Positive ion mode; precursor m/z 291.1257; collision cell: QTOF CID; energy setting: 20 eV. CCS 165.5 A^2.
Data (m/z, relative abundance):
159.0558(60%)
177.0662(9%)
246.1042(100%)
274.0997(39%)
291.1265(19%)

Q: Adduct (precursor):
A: [M+H]+
Q: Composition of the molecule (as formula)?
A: C14H15FN4O2
Q: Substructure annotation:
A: amide; pyridine; pyrrolidine; imidazole
Q: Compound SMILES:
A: Cc1ccn2cc(C(=O)N3CC(F)CC3C(N)=O)nc2c1
